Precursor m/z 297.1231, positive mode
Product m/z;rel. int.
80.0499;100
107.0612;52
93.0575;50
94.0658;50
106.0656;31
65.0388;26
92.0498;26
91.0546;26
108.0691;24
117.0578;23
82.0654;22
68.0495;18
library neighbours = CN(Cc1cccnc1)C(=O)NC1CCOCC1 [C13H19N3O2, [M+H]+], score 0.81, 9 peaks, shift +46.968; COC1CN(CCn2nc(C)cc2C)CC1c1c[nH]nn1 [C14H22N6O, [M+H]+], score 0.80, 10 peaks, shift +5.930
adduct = [M+H]+
candidate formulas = C12H17ClN6O (+2.0 ppm), C11H22Cl2N4O (-4.2 ppm), C9H17FN4O6 (+8.8 ppm); 35 CHNOPSFCl formulas within 10 ppm
formula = C12H17ClN6O
precursor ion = C12H18ClN6O+
smiles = COC1CN(CCn2cc(Cl)cn2)CC1c1c[nH]nn1
instrument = Bruker timsTOF Pro 2
collision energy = 60 eV
ccs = 165.8
